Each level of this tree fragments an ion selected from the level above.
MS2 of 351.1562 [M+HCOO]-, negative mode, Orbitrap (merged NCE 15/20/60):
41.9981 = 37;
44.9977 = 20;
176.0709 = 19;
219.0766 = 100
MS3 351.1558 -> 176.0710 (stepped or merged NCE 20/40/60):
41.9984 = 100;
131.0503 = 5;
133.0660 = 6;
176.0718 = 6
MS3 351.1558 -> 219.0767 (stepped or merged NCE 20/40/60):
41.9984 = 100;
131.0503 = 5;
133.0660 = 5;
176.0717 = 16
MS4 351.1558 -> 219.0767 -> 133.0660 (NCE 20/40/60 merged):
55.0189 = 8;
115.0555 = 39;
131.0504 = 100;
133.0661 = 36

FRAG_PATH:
C17H23N2O6- -(C7H13NO4)-> C10H10NO2-
C17H23N2O6- -(C6H12O3)-> C11H11N2O3- -(C2H2N2O2)-> C9H9O-
Which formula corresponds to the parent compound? C16H22N2O4
Resolved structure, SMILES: NC(=O)C(O)C(Cc1ccccc1)NC(=O)OC1CCCC1
